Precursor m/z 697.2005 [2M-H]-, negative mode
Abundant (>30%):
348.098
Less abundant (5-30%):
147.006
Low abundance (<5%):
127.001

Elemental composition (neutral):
C17H14F3N3O2
Structure, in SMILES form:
Cc1cccn2cc(CCNC(=O)c3cc(F)c(F)c(O)c3F)nc12
Which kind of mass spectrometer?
Bruker timsTOF Pro 2
Energy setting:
stepped 20/40/60 eV
Collision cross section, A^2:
235.9
